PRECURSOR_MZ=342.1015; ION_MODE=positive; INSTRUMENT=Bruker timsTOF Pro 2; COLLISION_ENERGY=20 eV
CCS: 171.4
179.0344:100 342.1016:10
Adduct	[M+H]+
Formula	C15H19NO6S
Groups	carboxylic acid; amide; sulfone; benzene ring
Smiles	CC1CN(C(=O)c2cccc(OCC(=O)O)c2)CCS(=O)(=O)C1
